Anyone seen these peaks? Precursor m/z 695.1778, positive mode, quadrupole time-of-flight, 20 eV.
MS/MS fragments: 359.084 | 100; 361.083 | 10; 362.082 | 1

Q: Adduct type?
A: [2M+Na]+
Q: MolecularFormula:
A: C16H17FN2O3S
